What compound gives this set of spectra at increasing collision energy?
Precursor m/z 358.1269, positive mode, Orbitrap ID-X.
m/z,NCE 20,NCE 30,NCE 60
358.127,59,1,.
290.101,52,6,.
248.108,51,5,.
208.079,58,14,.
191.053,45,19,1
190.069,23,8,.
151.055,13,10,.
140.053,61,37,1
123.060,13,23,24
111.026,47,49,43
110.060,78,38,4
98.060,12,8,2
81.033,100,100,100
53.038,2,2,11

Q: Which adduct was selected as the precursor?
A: [M+H]+
Q: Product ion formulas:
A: 290.101 C16H17FNOS+; 248.108 C14H15FNO2+; 208.079 C11H14NOS+; 191.053 C11H11OS+; 190.069 C11H12NS+; 151.055 C9H8FO+; 140.053 C7H10NS+; 123.060 C8H8F+
Q: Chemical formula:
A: C20H20FNO2S
Q: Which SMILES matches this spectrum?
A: O=C(CCc1ccccc1F)N(CCc1cccs1)Cc1ccoc1
